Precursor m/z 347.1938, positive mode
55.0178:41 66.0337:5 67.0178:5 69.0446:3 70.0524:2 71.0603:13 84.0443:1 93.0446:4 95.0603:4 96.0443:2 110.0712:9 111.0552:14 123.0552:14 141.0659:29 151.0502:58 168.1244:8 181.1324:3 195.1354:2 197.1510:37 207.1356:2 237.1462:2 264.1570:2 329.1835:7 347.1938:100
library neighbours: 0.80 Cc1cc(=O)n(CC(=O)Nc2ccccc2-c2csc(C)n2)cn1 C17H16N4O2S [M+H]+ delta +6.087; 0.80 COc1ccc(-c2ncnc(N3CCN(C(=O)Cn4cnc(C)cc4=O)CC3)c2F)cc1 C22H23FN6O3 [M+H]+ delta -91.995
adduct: [M+H]+
formula: C15H22N8O2
smiles: Cc1cc(=O)n(CC(=O)NCc2nc(N(C)C)nc(N(C)C)n2)cn1
instrument: Orbitrap ID-X, MSn scans merged into one pseudo-MS2
collision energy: NCE 20/40/45/60 merged
